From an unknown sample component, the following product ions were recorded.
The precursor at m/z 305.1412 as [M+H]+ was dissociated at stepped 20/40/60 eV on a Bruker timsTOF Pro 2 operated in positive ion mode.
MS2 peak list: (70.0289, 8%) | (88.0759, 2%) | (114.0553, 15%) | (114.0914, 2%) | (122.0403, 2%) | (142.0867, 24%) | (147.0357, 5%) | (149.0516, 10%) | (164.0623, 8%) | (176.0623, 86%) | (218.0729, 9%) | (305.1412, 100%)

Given [M+H]+, one obtains M = 305.1412 - 1.0073 = 304.1339 Da.
My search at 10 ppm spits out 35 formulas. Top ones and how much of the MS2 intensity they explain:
C16H21N2O2P -0.5 ppm, 99%
C15H17FN4O2 +1.2 ppm, 100%
C18H16N4O +5.0 ppm, 90%
C8H14F2N10O +6.3 ppm, 97%
C10H20N6O3S +7.1 ppm, 100%
Tie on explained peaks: C15H17FN4O2 vs C10H20N6O3S. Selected C15H17FN4O2 at +1.2 ppm, RDBE 9.
Working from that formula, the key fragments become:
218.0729 C11H9FN3O+, loss of morpholine (C4H9NO)
176.0623 C9H7FN3+, loss of C6H11NO2
164.0623 C8H7FN3+, loss of C7H11NO2
149.0516 C8H6FN2+, loss of C7H12N2O2
147.0357 C8H4FN2+, loss of C7H14N2O2
142.0867 C7H12NO2+, loss of C8H6FN3
114.0553 C5H8NO2+, loss of C10H10FN3
70.0289 C3H4NO+, loss of C12H14FN3O
Fragment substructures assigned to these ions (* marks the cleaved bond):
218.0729 *C(=O)CCNc1ncnc2cccc(F)c12
176.0623 *CNc1ncnc2cccc(F)c12
164.0623 *Nc1ncnc2cccc(F)c12
149.0516 *c1ncnc2cccc(F)c12
Best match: 3-[(5-fluoroquinazolin-4-yl)amino]-1-(morpholin-4-yl)propan-1-one (C15H17FN4O2), SMILES O=C(CCNc1ncnc2cccc(F)c12)N1CCOCC1
